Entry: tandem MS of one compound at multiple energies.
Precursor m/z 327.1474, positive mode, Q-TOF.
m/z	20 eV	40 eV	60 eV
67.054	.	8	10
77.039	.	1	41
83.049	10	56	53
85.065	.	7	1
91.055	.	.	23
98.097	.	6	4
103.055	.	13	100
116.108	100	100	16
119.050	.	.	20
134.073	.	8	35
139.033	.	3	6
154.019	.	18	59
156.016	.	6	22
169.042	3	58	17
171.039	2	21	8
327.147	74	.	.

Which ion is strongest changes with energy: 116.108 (C6H14NO+) at the low end, 103.055 (C8H7+) at the high end.
Selected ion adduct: [M+H]+. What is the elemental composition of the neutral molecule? C16H23ClN2O3. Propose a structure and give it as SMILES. COc1ccc(Cl)cc1CCNC(=O)N(C)CC1CCOC1.
